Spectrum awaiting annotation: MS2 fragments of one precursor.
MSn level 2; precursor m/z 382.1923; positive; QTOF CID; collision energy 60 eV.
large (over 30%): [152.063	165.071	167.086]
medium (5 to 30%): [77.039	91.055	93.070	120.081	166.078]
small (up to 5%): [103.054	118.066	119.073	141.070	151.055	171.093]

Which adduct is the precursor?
[M+H]+
Which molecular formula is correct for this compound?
C25H23N3O
Any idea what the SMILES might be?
O=C(NCc1ccc(Cn2cccn2)cc1)C(c1ccccc1)c1ccccc1
Identity:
2,2-diphenyl-N-({4-[(1H-pyrazol-1-yl)methyl]phenyl}methyl)acetamide
